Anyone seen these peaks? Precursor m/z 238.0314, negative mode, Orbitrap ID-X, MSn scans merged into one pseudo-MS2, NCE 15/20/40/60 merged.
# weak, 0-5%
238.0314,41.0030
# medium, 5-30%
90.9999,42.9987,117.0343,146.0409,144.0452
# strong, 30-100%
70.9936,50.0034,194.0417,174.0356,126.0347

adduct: [M-H]-
formula: C11H7F2NO3
smiles: c1ccc(-c2nc(C(F)F)c(C(=O)O)o2)cc1
